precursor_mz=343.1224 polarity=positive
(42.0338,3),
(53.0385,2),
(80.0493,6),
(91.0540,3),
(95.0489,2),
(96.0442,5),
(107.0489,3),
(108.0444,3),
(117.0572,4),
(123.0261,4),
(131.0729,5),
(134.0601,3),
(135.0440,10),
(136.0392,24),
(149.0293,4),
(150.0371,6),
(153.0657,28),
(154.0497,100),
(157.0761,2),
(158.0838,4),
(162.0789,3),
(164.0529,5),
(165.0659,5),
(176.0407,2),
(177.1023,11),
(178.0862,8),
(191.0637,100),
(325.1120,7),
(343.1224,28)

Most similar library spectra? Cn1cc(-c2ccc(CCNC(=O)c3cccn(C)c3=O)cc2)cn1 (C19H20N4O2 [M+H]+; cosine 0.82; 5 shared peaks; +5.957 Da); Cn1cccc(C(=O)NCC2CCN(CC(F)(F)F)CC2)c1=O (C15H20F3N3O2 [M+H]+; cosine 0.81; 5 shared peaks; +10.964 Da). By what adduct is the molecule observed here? [M+H]+. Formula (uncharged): C17H18N4O2S. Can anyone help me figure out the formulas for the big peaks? 191.0637 C10H11N2S+; 153.0657 C7H9N2O2+; 136.0392 C7H6NO2+. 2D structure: Cn1cc(-c2ccc(CCNC(=O)c3cccn(C)c3=O)s2)cn1. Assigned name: 1-methyl-N-{2-[5-(1-methyl-1H-pyrazol-4-yl)thiophen-2-yl]ethyl}-2-oxo-1,2-dihydropyridine-3-carboxamide. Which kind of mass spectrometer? Orbitrap ID-X. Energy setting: stepped or merged NCE 20/30/60.
